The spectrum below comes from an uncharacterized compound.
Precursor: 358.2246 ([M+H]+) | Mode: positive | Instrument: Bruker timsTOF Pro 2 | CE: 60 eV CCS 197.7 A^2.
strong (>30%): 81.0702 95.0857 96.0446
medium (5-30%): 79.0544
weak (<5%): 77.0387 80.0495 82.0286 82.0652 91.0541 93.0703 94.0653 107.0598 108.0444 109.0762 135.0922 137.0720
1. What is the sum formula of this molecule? C19H27N5O2
2. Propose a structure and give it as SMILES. Cc1cc(Cn2nnc(C(=O)NC3CCC4CCCCC4C3)c2C)on1
